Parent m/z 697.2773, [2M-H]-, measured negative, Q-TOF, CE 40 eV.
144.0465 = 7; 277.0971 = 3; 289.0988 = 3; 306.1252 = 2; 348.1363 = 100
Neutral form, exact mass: 349.1426
What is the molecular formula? C20H19N3O3
Major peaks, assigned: 348.1363 C20H18N3O3-, 289.0988 C18H13N2O2-, 144.0465 C9H6NO-
Structural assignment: CC(=O)NCC(NC(=O)c1c[nH]c(=O)c2ccccc12)c1ccccc1
